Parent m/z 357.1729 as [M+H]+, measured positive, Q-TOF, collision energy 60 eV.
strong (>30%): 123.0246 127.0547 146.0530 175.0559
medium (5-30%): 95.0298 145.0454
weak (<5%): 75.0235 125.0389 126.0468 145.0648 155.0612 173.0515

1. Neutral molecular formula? C19H21FN4O2
2. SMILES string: COC1CN(Cc2ccc(-c3ccccc3F)o2)CC1c1cn(C)nn1
